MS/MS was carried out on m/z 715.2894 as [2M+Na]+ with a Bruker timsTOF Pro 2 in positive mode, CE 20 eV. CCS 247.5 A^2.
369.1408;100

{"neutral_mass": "346.1504", "formula": "C16H21F3N2O3"}
